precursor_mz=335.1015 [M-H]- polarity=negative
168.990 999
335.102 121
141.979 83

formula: C15H20N4OS2
precursor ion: C15H19N4OS2-
fragments: 168.990 C6H5N2S2-; 141.979 C5H4NS2-
smiles: Cc1cc2sc(NC(=O)NC3CCN(C4CC4)CC3)nc2s1
name: 1-(1-cyclopropylpiperidin-4-yl)-3-{5-methylthieno[2,3-d][1,3]thiazol-2-yl}urea
instrument: Bruker timsTOF Pro 2
collision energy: 20 eV
ccs: 191.3
